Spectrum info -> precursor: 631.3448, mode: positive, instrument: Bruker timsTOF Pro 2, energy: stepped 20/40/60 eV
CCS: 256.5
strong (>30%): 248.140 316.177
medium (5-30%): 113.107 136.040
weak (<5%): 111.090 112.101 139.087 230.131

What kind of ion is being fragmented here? [2M+H]+
Mass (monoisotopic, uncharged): 315.1695
Provide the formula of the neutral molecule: C16H21N5O2
Formula, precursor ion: C32H43N10O4+
DBE: 9
Substance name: 3-[4-ethyl-3-(1H-imidazol-2-yl)piperazine-1-carbonyl]-6-methyl-1,2-dihydropyridin-2-one
Proposed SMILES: CCN1CCN(C(=O)c2ccc(C)[nH]c2=O)CC1c1ncc[nH]1
